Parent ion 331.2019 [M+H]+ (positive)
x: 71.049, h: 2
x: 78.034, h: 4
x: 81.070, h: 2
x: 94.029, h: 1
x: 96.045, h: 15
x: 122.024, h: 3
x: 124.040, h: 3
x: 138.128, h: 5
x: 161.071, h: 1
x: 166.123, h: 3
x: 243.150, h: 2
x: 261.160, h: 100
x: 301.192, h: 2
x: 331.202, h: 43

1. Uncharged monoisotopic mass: 330.1943
2. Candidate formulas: C19H26N2O3 (+0.9 ppm), C13H27N6O2P (+4.0 ppm), C13H28F2N2O5 (-6.1 ppm); 25 CHNOPSFCl formulas within 10 ppm
3. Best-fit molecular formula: C19H26N2O3
4. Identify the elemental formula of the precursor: C19H27N2O3+
5. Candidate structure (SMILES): O=C(c1ccnc(OC2CCOC2)c1)N1CCC2(CCCC2)CC1
6. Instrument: Bruker timsTOF Pro 2
7. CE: stepped 20/40/60 eV
8. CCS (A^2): 188.4
